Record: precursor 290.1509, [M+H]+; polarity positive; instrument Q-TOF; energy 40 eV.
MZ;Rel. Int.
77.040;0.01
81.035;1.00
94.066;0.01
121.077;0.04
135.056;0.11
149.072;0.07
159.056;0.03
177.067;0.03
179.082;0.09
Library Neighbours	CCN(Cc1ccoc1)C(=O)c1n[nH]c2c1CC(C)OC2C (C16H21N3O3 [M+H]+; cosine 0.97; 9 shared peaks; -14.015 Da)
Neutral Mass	289.1426
Formula	C15H19N3O3
Fragments	179.082 C9H11N2O2+; 135.056 C7H7N2O+; 81.035 C5H5O+
Smiles	CC1Cc2c(C(=O)N(C)Cc3ccoc3)n[nH]c2C(C)O1
